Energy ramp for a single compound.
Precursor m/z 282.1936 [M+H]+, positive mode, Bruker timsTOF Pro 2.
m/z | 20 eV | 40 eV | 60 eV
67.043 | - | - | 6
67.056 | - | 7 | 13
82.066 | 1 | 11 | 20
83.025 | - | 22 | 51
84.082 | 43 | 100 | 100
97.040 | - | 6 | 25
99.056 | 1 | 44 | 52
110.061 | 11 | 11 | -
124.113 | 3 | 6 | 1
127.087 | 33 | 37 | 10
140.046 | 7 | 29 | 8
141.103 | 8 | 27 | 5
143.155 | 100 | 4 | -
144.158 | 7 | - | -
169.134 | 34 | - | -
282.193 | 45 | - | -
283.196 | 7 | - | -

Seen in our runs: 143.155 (C8H19N2+) tops the low-energy scan, 84.082 (C5H10N+) tops the high-energy scan.
Q: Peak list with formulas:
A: 169.134 C9H17N2O+; 143.155 C8H19N2+; 141.103 C7H13N2O+; 140.046 C5H6N3O2+; 127.087 C6H11N2O+; 110.061 C6H8NO+; 99.056 C4H7N2O+; 97.040 C4H5N2O+
Q: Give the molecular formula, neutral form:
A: C13H23N5O2
Q: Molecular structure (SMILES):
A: Cc1noc(CNC(=O)N2CCC(NC(C)C)CC2)n1
Q: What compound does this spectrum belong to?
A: N-[(3-methyl-1,2,4-oxadiazol-5-yl)methyl]-4-[(propan-2-yl)amino]piperidine-1-carboxamide
